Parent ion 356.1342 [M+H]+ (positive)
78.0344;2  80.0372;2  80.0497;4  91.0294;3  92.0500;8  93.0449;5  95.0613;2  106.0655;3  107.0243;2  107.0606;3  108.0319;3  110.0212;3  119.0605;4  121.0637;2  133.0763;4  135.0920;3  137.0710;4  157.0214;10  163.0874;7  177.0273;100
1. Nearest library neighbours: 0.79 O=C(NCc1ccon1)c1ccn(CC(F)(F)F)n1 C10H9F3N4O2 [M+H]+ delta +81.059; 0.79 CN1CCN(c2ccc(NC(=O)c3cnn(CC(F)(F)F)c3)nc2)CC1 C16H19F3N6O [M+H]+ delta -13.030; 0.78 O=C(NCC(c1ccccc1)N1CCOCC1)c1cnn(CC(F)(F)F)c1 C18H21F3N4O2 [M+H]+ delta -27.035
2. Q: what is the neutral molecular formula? C15H16F3N5O2
3. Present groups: amide, pyridine, morpholine, pyrazole, trifluoromethyl
4. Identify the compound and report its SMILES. O=C(Nc1ccc(N2CCOCC2)cn1)c1cnn(CC(F)(F)F)c1
5. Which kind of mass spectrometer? Bruker timsTOF Pro 2
6. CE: 60 eV
